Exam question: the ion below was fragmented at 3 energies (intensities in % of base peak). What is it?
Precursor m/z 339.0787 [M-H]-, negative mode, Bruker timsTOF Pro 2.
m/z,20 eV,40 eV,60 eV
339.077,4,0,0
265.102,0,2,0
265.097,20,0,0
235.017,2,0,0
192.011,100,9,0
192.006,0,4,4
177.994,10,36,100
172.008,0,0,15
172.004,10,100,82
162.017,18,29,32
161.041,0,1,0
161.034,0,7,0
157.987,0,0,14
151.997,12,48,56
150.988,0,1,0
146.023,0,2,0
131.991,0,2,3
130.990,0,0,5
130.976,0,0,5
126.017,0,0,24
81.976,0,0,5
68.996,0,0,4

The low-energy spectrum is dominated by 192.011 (C7H5F3NS-), the high-energy spectrum by 177.994 (C6H3F3NS-).
What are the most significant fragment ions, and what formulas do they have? 192.011 C7H5F3NS-; 177.994 C6H3F3NS-; 172.004 C7H4F2NS-; 157.987 C6H2F2NS-; 151.997 C7H3FNS-. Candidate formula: C16H15F3N2OS. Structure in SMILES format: O=C(CSc1ccc(C(F)(F)F)cn1)NCCc1ccccc1.
